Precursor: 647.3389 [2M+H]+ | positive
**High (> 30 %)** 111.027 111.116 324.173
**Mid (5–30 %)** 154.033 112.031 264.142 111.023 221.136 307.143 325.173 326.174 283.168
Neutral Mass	323.1667
Formula	C16H25N3O2S
Precursor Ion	C32H51N6O4S2+
Fragments	324.173 C16H26N3O2S+, 111.116 C8H15+, 111.027 C6H7S+
Smiles	CC1CCC(C)(NC(=O)CC(NC(N)=O)c2cccs2)CC1
Instrument	Bruker timsTOF Pro 2
Collision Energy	40 eV
Ccs	251.7
